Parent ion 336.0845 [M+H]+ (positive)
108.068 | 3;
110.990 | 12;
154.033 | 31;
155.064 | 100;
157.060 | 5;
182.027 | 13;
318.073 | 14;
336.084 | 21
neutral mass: 335.0762
formula: C15H17N3O2S2
fragments: 318.073 C15H16N3OS2+; 182.027 C8H8NO2S+; 155.064 C7H11N2S+; 154.033 C7H8NOS+; 110.990 C5H3OS+
neutral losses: H2O (water) to 318.073
groups: amide, thioether, pyridine, thiophene
smiles: CSCc1ccnc(NC(=O)C(C)NC(=O)c2cccs2)c1
instrument: Bruker timsTOF Pro 2
collision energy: 20 eV
ccs: 180.9
